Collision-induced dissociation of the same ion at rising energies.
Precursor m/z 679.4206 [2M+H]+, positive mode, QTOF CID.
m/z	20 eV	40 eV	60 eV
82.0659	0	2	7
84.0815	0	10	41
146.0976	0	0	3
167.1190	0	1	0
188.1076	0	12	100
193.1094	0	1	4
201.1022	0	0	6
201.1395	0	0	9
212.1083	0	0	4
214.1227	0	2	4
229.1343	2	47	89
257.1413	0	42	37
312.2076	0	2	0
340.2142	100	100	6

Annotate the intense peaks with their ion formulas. 340.2142 C19H26N5O+, 257.1413 C14H17N4O+, 84.0815 C5H10N+
Formula: C19H25N5O
Canonical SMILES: Cc1ccc2c(c1)CCCN2C(=O)c1nnn(C2CCNCC2)c1C
